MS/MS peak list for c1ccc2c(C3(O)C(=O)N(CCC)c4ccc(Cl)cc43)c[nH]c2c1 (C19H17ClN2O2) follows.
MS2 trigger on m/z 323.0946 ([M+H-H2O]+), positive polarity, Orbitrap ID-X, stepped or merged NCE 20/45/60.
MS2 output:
above 30% of base peak	281.048 [C16H10ClN2O+]	323.094 [C19H16ClN2O+]
5-30%	218.084 [C15H10N2+]	231.092 [C16H11N2+]	245.071 [C16H9N2O+]	265.053 [C16H10ClN2+]	266.060	294.056 [C17H11ClN2O+]
